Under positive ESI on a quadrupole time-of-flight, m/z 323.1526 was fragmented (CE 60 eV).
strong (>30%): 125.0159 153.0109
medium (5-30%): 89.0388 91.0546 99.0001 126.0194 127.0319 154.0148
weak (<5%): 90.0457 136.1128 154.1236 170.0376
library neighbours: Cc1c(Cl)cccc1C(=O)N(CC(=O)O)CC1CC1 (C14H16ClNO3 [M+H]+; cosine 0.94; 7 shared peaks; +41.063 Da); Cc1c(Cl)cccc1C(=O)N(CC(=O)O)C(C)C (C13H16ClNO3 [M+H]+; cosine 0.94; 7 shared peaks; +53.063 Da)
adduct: [M+H]+
neutral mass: 322.1448
candidate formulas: C14H26O6S (+1.0 ppm), C17H23ClN2O2 (+1.6 ppm), C16H28Cl2O2 (-4.1 ppm), C9H20FN8O2P (+6.9 ppm), C10H19F5N4O2 (+7.8 ppm); 39 CHNOPSFCl formulas within 10 ppm
formula: C17H23ClN2O2
fragments: 170.0376 C8H9ClNO+, 153.0109 C8H6ClO+, 127.0319 C7H8Cl+, 125.0159 C7H6Cl+, 91.0546 C7H7+, 89.0388 C7H5+
groups: amide; alcohol; tertiary amine; benzene ring; pyrrolidine; aryl chloride
smiles: Cc1cc(Cl)ccc1C(=O)NC1CCCC1N1CCC(O)C1
